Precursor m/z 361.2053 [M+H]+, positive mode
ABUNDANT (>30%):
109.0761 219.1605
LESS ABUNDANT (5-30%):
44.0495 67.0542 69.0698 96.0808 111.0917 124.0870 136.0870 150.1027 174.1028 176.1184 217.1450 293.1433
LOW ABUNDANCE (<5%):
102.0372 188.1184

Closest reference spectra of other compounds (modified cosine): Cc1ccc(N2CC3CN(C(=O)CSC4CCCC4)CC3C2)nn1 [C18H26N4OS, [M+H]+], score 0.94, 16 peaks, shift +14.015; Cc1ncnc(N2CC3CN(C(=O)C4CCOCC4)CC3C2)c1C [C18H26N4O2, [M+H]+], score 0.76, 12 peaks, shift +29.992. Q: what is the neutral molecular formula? C19H28N4OS. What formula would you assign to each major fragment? 219.1605 C12H19N4+; 217.1450 C12H17N4+; 109.0761 C6H9N2+. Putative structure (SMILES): Cc1ncnc(N2CC3CN(C(=O)CSC4CCCC4)CC3C2)c1C. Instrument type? Orbitrap ID-X. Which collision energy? NCE 60.
